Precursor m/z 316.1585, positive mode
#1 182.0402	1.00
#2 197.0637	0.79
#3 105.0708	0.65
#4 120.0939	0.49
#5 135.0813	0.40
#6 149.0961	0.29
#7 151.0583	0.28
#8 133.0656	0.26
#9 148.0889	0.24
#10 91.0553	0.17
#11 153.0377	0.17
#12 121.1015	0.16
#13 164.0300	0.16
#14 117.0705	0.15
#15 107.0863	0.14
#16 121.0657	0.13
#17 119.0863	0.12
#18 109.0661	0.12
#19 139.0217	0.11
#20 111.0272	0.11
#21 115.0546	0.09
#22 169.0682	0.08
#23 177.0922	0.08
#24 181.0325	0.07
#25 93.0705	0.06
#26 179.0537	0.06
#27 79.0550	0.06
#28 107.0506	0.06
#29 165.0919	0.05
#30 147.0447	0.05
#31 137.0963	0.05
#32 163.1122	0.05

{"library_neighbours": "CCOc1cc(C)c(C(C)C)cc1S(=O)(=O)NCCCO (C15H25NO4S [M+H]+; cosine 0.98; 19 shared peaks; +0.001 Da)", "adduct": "[M+H]+", "candidate_formulas": "C15H25NO4S (+2.5 ppm), C12H24ClF2N3O2 (-4.1 ppm), C19H17N5 (+9.0 ppm), C15H22FNO5 (+9.6 ppm); 31 CHNOPSFCl formulas within 10 ppm", "formula": "C15H25NO4S", "fragments": "197.0637 C10H13O2S+, 182.0402 C9H10O2S+, 105.0708 C8H9+", "groups": "alcohol; sulfonamide; benzene ring", "smiles": "c1c(C)c(C(C)C)cc(S(=O)(=O)NCC(C)O)c1OCC", "instrument": "Bruker timsTOF Pro 2", "collision_energy": "40 eV", "ccs": "176.8"}
